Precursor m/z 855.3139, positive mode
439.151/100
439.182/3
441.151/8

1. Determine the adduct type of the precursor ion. [2M+Na]+
2. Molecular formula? C21H25ClN4O3
3. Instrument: Bruker timsTOF Pro 2
4. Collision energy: 60 eV
5. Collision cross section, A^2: 287.2
